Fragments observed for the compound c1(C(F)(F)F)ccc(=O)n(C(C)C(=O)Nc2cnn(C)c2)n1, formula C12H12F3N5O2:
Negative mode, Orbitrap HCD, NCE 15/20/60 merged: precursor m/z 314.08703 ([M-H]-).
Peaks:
Major, 30-100% at m/z 149.00848, 191.04278.
Moderate, 5-30% at m/z 41.99799 [CNO-].
Minor, 0-5% at m/z 68.99513 [CF3-], 121.03995.
